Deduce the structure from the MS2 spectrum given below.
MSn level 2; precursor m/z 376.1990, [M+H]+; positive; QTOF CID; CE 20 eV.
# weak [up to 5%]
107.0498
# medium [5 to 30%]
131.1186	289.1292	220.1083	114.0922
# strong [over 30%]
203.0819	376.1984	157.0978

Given [M+H]+, one obtains M = 376.1990 - 1.0073 = 375.1917 Da.
Neutral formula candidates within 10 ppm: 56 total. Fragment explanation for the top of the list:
C18H25N5O4 +2.8 ppm, 100%
C16H27F2N5OS +3.4 ppm, 69%
C16H22FN9O -3.8 ppm, 69%
C18H25F4N3O -4.4 ppm, 69%
C10H29N7O6S +4.6 ppm, 62%
With C18H25N5O4, the peak at m/z 157.0978 becomes C7H13N2O2+; with C16H22FN9O it stays unassigned.
Consensus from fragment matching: C18H25N5O4 (+2.8 ppm error, RDBE 9).
Interpreting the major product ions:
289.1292 C14H17N4O3+, loss of morpholine (C4H9NO)
220.1083 C11H14N3O2+, loss of C7H12N2O2
203.0819 C11H11N2O2+, loss of C7H15N3O2
157.0978 C7H13N2O2+, loss of C11H13N3O2
131.1186 C6H15N2O+, loss of C12H11N3O3
114.0922 C6H12NO+, loss of C12H14N4O3
Assign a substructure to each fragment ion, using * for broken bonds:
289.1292 *CCNC(=O)NC(c1noc(C)n1)c1ccccc1OC
220.1083 *NC(c1noc(C)n1)c1ccccc1OC
203.0819 *C(c1noc(C)n1)c1ccccc1OC
157.0978 *C(=O)NCCN1CCOCC1
Pretty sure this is COc1ccccc1C(NC(=O)NCCN1CCOCC1)c1noc(C)n1 - formula checks out as C18H25N5O4.
